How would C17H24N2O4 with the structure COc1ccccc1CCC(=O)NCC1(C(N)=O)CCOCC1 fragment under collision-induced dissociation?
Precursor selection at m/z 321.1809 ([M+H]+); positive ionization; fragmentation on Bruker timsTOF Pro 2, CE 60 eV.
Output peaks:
m/z, intensidad (%), asignación
77.040, 7, C6H5+
79.055, 6, C6H7+
91.055, 100, C7H7+
93.070, 7, C7H9+
96.081, 2, C6H10N+
97.065, 4, C6H9O+
103.055, 5, C8H7+
105.070, 12, C8H9+
120.057, 2, C8H8O+
121.065, 36, C8H9O+
135.081, 9, C9H11O+
